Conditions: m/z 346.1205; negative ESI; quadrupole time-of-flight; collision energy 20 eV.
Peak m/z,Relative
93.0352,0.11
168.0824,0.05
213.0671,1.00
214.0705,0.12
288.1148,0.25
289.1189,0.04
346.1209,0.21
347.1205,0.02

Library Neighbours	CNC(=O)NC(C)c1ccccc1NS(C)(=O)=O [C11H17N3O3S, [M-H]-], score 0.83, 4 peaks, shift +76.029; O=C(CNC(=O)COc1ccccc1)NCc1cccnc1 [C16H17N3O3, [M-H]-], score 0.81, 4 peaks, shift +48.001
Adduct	[M-H]-
Candidate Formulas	C20H17N3O3 (+2.3 ppm), C18H19F2N3S (+2.9 ppm), C11H27FN3O2PS2 (+3.3 ppm), C12H21N5O5S (+4.1 ppm), C17H18F5NO (-8.9 ppm); 76 CHNOPSFCl formulas within 10 ppm
Formula	C20H17N3O3
Precursor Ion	C20H16N3O3-
Fragments	213.0671 C12H9N2O2-; 93.0352 C6H5O-
Groups	amide, benzene ring, pyridine
Smiles	O=C(COc1ccc(C(=O)Nc2ccccn2)cc1)Nc1ccccc1
